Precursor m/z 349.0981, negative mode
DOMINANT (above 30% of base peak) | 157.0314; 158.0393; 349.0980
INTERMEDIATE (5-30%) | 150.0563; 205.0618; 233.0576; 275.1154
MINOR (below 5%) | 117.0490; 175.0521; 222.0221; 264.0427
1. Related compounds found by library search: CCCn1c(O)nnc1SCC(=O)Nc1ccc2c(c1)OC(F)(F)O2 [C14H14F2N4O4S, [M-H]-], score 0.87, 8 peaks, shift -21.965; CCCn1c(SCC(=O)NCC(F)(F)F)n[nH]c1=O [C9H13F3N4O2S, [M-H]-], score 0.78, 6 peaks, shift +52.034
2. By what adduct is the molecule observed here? [M-H]-
3. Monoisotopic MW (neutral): 350.1049
4. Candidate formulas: C9H17F3N4O7 (+1.3 ppm), C15H18N4O4S (+1.4 ppm), C12H16F6N2O3 (-3.2 ppm), C16H19N2O5P (+6.3 ppm), C15H18F4N2OS (-6.3 ppm); 102 CHNOPSFCl formulas within 10 ppm
5. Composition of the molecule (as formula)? C15H18N4O4S
6. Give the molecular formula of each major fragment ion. 222.0221 C10H8NO3S-, 158.0393 C5H8N3OS-, 150.0563 C8H8NO2-
7. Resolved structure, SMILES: CCCn1c(O)nnc1SCC(=O)Nc1ccc(C(=O)OC)cc1
8. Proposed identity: methyl 4-{2-[(5-hydroxy-4-propyl-4H-1,2,4-triazol-3-yl)sulfanyl]acetamido}benzoate
9. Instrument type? Bruker timsTOF Pro 2
10. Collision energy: 20 eV
11. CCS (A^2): 187.5
